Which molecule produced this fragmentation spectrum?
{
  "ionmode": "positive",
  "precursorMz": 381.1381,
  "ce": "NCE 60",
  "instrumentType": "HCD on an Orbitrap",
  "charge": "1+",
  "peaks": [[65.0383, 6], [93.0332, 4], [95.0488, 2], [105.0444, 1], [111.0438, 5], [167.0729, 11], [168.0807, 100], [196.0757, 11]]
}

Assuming [M+H]+, what neutral mass results? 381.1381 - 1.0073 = 380.1308 Da.
Elemental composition C20H20N4O2S (+0.3 ppm, RDBE 13), picked from 65 formulas within 5 ppm.
Reading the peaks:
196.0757 C13H10NO+, loss of C7H11N3OS
168.0807 C12H10N+, loss of C8H11N3O2S
167.0729 C12H9N+, loss of C8H12N3O2S
65.0383 C5H5+, loss of C15H16N4O2S
Product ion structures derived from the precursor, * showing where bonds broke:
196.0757 *C(=O)N(c1ccccc1)c1ccccc1
168.0807 *N(c1ccccc1)c1ccccc1
167.0729 *N(c1ccccc1)c1ccccc1
Solution: 4-(piperidin-1-yl)-1,2,5-thiadiazol-3-yl diphenylcarbamate (C20H20N4O2S), SMILES c1(N(C(=O)Oc2nsnc2N2CCCCC2)c2ccccc2)ccccc1.
